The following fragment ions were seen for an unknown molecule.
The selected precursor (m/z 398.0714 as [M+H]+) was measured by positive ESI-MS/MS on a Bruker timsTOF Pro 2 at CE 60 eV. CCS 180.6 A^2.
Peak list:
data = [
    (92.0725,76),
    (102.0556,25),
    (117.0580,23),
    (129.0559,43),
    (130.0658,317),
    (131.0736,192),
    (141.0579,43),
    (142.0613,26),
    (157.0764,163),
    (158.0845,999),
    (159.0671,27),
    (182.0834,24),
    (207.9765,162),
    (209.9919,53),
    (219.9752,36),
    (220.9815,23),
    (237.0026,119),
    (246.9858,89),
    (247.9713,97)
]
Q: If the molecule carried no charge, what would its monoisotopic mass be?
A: 397.0637
Q: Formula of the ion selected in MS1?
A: C16H21BrN3O4+
Q: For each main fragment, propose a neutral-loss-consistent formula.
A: 207.9765 C9H7BrN+, 131.0736 C9H9N+, 130.0658 C9H8N+
Q: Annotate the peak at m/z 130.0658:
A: C9H8N+
Q: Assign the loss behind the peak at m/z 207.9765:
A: C7H14N2O4
Q: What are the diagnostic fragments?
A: 130.0658 = indolylmethyl (quinolinium)
Q: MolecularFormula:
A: C16H20BrN3O4
Q: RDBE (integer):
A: 8
Q: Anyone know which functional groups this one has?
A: amide, alcohol, benzene ring, indole, aryl bromide
Q: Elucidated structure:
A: CC(=O)NC(Cc1c[nH]c2ccc(Br)cc12)C(=O)NC(CO)CO
